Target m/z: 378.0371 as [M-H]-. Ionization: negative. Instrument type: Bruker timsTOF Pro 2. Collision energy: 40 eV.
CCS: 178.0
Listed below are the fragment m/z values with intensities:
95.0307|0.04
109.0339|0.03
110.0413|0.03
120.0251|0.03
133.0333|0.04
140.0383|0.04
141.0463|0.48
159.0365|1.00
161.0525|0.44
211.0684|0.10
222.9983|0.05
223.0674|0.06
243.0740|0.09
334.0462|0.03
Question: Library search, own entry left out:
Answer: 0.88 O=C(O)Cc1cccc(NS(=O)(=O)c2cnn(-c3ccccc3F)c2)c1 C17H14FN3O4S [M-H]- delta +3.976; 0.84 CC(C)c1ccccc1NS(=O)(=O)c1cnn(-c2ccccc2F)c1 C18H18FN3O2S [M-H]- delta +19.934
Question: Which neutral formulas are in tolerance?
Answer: C16H11F2N3O4S (+1.4 ppm), C10H14ClN7O5S (-5.8 ppm), C16H8F3N3O5 (+7.3 ppm); 165 CHNOPSFCl formulas within 10 ppm
Question: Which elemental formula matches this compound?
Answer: C16H11F2N3O4S
Question: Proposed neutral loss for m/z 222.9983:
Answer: C7H6FNO2
Question: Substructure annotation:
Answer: carboxylic acid, aniline nitrogen, sulfonamide, benzene ring, pyrazole, aryl fluoride
Question: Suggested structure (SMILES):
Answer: O=C(O)c1cc(F)ccc1NS(=O)(=O)c1cnn(-c2ccccc2F)c1
